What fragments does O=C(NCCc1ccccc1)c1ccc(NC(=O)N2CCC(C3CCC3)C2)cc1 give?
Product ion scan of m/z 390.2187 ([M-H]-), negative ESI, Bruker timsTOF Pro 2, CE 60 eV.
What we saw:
DOMINANT: 92.0507 [C6H6N-], 118.0299 [C7H4NO-], 135.0563 [C7H7N2O-], 239.1193 [C15H15N2O-], 242.1433 [C15H18N2O-]
INTERMEDIATE: 161.0368 [C8H5N2O2-], 173.0352 [C9H5N2O2-], 265.0975 [C16H13N2O2-]
